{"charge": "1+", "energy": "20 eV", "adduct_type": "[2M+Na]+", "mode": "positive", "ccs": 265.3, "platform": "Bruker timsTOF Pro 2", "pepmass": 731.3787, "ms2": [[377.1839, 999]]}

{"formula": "C21H26N2O3", "fragments": "377.1839 C21H26N2NaO3+"}
